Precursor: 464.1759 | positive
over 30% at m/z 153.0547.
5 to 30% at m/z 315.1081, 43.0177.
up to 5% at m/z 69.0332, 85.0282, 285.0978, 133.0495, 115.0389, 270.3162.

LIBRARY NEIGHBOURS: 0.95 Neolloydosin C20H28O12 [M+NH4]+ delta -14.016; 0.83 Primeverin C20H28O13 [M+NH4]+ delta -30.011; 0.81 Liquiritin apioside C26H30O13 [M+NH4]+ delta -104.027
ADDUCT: [M+NH4]+
NEUTRAL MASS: 446.1424
FORMULA: C19H26O12
FRAGMENTS: 315.1081 C14H19O8+, 153.0547 C8H9O3+, 43.0177 C2H3O+
CLASS: Organooxygen compounds / Carbohydrates and carbohydrate conjugates
SMILES: CC(=O)c1ccc(OC2OCC(O)C(O)C2OC2(CO)OC(CO)C(O)C2O)c(O)c1
INSTRUMENT: Orbitrap ID-X
COLLISION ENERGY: NCE 15/20/60 merged
